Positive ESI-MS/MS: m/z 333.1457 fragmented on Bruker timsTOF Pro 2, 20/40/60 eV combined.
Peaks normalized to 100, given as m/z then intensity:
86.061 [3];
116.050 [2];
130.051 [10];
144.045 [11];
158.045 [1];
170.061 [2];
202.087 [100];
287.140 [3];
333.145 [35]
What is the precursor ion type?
[M+H]+
What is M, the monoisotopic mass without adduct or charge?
332.1372
Formula, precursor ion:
C17H21N2O5+
Formula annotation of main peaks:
202.087 C12H12NO2+, 144.045 C9H6NO+, 130.051 C5H8NO3+, 86.061 C4H8NO+
Formula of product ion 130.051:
C5H8NO3+
Loss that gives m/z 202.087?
C5H9NO3
What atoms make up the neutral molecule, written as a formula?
C17H20N2O5
Q: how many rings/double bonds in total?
9
Detected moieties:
carboxylic acid, amide, methoxy, benzene ring, indole, morpholine
Give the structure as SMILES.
COCCn1cc(C(=O)N2CCOC(C(=O)O)C2)c2ccccc21
